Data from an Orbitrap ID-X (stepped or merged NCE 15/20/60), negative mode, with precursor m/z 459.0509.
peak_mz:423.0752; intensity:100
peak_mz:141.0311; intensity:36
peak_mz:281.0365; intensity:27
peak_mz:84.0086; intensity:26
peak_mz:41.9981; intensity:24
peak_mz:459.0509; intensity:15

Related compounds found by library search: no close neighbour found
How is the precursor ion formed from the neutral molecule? [M+Cl]-
Which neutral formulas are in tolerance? C18H15F3N4O3S (-0.5 ppm), C28H15ClF2 (-3.6 ppm), C25H19Cl2FO (+4.2 ppm), C22H16O9 (+4.9 ppm); 142 CHNOPSFCl formulas within 5 ppm
Formula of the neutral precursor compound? C18H15F3N4O3S
What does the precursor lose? ClH (hydrogen chloride) to 423.0752
Resolved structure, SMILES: Cc1nn(-c2cccc(C(F)(F)F)c2)c2sc(C(=O)NCC3CNC(=O)O3)cc12
